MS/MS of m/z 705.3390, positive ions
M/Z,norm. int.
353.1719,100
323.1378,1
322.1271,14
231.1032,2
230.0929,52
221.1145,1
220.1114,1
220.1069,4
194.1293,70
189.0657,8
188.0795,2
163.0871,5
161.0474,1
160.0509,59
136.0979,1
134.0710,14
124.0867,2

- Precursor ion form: [2M+H]+
- Formula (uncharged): C18H20N6O2
- Top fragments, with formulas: 353.1719 C18H21N6O2+; 194.1293 C10H16N3O+; 160.0509 C8H6N3O+
- SMILES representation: CN1C(=O)CCC(C(=O)Nc2nc3ccccc3[nH]2)C1c1ccnn1C
- Instrument: Bruker timsTOF Pro 2
- Energy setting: 20/40/60 eV combined
- CCS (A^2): 266.6
